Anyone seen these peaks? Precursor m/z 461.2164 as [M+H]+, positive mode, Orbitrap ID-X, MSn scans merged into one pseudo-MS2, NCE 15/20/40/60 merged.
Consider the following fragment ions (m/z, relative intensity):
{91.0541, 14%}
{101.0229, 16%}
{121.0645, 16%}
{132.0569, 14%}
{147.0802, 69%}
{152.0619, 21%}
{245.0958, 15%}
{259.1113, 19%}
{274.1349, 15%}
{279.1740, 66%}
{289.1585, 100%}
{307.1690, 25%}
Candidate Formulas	C25H32O8 (-1.3 ppm), C20H29N8O3P (-2.0 ppm), C18H37FN2O6S2 (+3.1 ppm), C25H36Cl2F2O (-4.4 ppm); 94 CHNOPSFCl formulas within 5 ppm
Formula	C25H32O8
Smiles	CC12C=CC(=O)C=C1CCC1C2C(O)CC2(C)C1CCC2(O)C(=O)COC(=O)CCC(=O)O
Name	Prednisolone hemisuccinate
